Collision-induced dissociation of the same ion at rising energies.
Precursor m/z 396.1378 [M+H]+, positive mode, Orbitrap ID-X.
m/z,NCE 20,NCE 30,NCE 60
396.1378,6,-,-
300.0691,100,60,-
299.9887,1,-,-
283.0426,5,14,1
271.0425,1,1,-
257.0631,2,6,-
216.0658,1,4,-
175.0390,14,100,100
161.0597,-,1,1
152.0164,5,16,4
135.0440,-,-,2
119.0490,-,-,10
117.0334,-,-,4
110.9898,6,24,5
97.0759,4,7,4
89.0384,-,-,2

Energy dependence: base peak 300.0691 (C16H14NO3S+) at low CE -> 175.0390 (C10H7O3+) at high CE.
Q: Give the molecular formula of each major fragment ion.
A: 300.0691 C16H14NO3S+, 283.0426 C16H11O3S+, 175.0390 C10H7O3+, 152.0164 C7H6NOS+
Q: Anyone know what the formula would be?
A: C21H21N3O3S
Q: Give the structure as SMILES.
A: O(C)c1cccc2cc(C(=O)NCC(c3ccsc3)n3nc(C)cc3C)oc12
